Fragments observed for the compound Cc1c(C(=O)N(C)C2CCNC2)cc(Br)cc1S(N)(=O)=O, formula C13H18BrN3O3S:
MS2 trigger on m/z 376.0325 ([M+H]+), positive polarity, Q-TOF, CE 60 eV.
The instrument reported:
m/z (Th)	Abund	annotation
103.043	7.2
154.950	17.8
166.950	100.0	C7H4Br+
181.961	22.7
182.945	27.8
194.945	43.0	C8H4BrO+
199.972	31.6
200.955	7.7
210.940	8.8
230.912	7.7	C7H4BrO2S+
258.907	14.5	C8H4BrO3S+
275.933	12.9	C8H7BrNO3S+
